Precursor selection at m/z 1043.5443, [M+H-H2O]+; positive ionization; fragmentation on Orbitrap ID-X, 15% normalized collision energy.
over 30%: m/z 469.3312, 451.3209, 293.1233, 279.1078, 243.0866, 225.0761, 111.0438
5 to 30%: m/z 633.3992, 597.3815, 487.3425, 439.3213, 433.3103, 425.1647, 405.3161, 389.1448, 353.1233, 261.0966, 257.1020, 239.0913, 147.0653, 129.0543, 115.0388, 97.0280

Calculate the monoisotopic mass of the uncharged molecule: 1060.5454
Which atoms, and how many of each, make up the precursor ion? C52H83O21+
For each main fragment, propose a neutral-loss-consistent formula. 469.3312 C30H45O4+; 293.1233 C12H21O8+; 279.1078 C11H19O8+
Deduce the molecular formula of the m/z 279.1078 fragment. C11H19O8+
If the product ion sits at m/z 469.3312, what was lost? C22H38O17
Determine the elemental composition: C52H84O22
Calculate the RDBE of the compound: 11
Class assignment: Lipids and lipid-like molecules > Prenol lipids > Triterpenoids
What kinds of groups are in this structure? ester, alcohol, glycoside
Compound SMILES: CC1OC(OC2C(O)COC(OC3C(C)OC(OC4C(OC(=O)C56CCC(C)(C)CC5C5=CCC7C8(C)CC(O)C(O)C(C)(CO)C8C(O)CC7(C)C5(C)CC6)OCC(O)C4O)C(O)C3O)C2O)C(O)C(O)C1O
